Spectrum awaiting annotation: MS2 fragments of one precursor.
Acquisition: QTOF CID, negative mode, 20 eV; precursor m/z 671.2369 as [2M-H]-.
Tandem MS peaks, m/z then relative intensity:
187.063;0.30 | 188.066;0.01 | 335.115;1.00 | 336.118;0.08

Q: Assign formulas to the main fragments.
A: 335.115 C18H15N4O3-; 187.063 C9H7N4O-
Q: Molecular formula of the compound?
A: C18H16N4O3
Q: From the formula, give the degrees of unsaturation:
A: 13
Q: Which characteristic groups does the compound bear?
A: carboxylic acid, amide, benzene ring
Q: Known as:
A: 2-phenyl-3-{[4-(1H-1,2,3-triazol-1-yl)phenyl]formamido}propanoic acid
Q: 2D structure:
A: O=C(NCC(C(=O)O)c1ccccc1)c1ccc(-n2ccnn2)cc1
